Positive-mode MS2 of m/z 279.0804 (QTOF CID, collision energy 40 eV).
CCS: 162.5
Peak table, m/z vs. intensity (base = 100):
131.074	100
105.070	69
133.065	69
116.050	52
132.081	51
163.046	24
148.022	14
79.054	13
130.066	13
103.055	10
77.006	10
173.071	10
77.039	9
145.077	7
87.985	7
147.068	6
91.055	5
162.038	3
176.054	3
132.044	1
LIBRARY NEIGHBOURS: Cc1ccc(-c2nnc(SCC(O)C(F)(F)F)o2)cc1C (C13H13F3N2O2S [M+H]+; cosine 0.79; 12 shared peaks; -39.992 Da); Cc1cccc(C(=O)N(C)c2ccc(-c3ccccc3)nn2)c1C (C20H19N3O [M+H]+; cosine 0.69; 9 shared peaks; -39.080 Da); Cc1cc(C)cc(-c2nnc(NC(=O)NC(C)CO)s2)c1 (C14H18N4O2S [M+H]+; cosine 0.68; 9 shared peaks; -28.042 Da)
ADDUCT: [M+H]+
NEUTRAL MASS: 278.0725
FORMULA: C13H14N2O3S
PRECURSOR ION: C13H15N2O3S+
GROUPS: ester; methoxy; thioether; benzene ring
NAME: methyl 2-{[5-(3,4-dimethylphenyl)-1,3,4-oxadiazol-2-yl]sulfanyl}acetate
SMILES: COC(=O)CSc1nnc(-c2ccc(C)c(C)c2)o1
